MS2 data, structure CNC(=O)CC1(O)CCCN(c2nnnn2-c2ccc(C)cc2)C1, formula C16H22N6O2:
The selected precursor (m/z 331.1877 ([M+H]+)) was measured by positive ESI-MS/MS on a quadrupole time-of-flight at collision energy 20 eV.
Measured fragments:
over 30% | 106.0655 [C7H8N+] / 138.0916 [C8H12NO+] / 140.0710 [C7H10NO2+] / 155.1182 [C8H15N2O+] / 160.0872 / 226.1343 / 230.1292 / 254.1293 / 285.1715 / 331.1880 [C16H23N6O2+]
5 to 30% | 96.0812 [C6H10N+] / 148.0872 / 153.1026 [C8H13N2O+] / 154.1100 [C6H12N5+] / 171.1133 [C8H15N2O2+] / 270.1607
